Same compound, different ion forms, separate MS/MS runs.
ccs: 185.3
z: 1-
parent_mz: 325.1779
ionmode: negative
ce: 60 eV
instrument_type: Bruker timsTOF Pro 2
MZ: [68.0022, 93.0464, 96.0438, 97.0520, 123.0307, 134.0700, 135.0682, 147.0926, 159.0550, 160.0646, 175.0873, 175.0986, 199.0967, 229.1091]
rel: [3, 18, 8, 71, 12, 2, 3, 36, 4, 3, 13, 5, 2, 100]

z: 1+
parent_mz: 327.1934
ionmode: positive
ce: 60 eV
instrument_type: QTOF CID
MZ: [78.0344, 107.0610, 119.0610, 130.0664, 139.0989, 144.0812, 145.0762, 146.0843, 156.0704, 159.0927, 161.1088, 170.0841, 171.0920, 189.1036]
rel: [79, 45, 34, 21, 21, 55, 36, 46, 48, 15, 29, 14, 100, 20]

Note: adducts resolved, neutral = 326.1852 from 325.1779 as [M-H]-; 326.1861 from 327.1934 as [M+H]+.
1. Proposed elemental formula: C17H22N6O
2. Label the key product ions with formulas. from the [M+H]+ precursor, 171.0920 C11H11N2+; 156.0704 C10H8N2+; 146.0843 C9H10N2+; 144.0812 C10H10N+; 78.0344 C5H4N+
3. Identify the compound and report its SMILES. N(C(=O)C1CN(c2ccccn2)CC1C)c1nnc(C)n1C1CC1
